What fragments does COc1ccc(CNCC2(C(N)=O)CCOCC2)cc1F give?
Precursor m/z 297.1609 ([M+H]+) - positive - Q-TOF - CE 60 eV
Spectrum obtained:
over 30%: 77.040, 139.056
5 to 30%: 91.055, 96.038, 105.035, 109.046, 124.033
up to 5%: 95.031
